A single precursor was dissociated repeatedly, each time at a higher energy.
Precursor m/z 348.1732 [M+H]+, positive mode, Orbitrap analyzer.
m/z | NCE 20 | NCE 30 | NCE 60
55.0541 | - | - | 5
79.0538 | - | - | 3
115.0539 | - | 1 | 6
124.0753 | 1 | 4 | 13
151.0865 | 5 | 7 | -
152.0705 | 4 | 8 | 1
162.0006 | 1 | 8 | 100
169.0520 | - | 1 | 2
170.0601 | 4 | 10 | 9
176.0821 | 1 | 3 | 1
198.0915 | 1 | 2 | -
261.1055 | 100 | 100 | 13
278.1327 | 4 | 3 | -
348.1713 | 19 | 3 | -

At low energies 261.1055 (C14H17N2OS+) dominates the spectrum; 162.0006 (C8H4NOS+) does so at high energies.
{"formula": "C18H25N3O2S", "smiles": "CC(C)C(=O)NC(=S)Nc1ccc(C(=O)N2CCCCCC2)cc1"}
